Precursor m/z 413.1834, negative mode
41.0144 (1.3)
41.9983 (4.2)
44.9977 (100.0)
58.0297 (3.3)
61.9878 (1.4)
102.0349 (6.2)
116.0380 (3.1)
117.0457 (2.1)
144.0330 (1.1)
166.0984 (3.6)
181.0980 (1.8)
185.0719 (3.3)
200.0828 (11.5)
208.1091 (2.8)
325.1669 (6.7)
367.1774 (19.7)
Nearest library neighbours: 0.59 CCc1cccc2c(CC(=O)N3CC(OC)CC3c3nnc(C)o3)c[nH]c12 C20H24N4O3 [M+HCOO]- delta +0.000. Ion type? [M+HCOO]-. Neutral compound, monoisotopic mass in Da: 368.1848. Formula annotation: C20H24N4O3. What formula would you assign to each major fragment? 367.1774 C20H23N4O3-; 325.1669 C18H21N4O2-; 200.0828 C11H10N3O-; 102.0349 C7H4N-; 41.9983 CNO-. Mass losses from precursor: CH2O2 (formic acid from the adduct) to 367.1774. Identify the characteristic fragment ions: 41.9983 = cyanate. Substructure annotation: amide, benzene ring. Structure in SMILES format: CC(=O)NC(c1nc(-c2ccc(C(=O)NC3CC3)cc2)no1)C1CCCC1. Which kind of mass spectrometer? Orbitrap ID-X, MSn scans merged into one pseudo-MS2. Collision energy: stepped or merged NCE 15/20/40/60.
